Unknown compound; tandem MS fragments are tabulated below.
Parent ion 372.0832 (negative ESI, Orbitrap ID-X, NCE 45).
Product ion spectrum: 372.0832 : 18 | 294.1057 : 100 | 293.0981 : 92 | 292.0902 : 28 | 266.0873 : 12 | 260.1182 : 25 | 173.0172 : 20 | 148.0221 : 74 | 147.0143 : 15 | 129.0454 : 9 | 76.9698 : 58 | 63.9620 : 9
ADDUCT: [M-H]-
NEUTRAL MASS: 373.0919
FORMULA: C18H19N3O2S2
RDBE: 11
SMILES: c1(CCC)cc(-c2nc(-c3ccc(NS(C)(=O)=O)cc3)cs2)ccn1
